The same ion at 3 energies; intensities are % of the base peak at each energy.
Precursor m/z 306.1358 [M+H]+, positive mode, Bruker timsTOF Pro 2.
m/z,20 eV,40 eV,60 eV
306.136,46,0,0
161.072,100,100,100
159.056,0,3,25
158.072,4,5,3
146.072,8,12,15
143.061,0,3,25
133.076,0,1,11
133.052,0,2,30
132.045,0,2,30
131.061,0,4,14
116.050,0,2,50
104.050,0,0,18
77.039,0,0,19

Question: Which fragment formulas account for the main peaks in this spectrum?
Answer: 161.072 C9H9N2O+; 159.056 C9H7N2O+; 146.072 C8H8N3+; 143.061 C9H7N2+; 133.076 C8H9N2+; 132.045 C8H6NO+; 131.061 C8H7N2+; 116.050 C8H6N+
Question: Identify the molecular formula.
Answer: C17H15N5O
Question: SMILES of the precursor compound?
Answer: c1cc2c(c(NCc3ncnn3-c3ccccc3)c1)C(=O)NC2
